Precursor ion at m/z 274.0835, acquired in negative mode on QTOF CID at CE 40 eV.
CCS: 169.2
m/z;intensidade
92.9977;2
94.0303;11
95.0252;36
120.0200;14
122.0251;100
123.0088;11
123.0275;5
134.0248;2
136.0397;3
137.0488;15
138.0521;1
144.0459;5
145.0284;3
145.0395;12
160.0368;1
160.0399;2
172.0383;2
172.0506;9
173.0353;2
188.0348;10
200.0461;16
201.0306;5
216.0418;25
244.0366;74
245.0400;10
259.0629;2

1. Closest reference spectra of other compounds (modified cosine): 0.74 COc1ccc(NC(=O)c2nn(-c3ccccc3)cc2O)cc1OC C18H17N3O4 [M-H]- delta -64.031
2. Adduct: [M-H]-
3. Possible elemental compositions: C13H13N3O4 (+0.6 ppm), C6H19ClN5O3P (-2.3 ppm), C7H19Cl2N5O2 (-2.9 ppm), C11H10FN7O (-8.4 ppm); 28 CHNOPSFCl formulas within 10 ppm
4. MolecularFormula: C13H13N3O4
5. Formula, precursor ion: C13H12N3O4-
6. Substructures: amide; methoxy; benzene ring
7. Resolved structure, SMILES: c1cc(NC(=O)c2ccc(=O)[nH]n2)cc(OC)c1OC
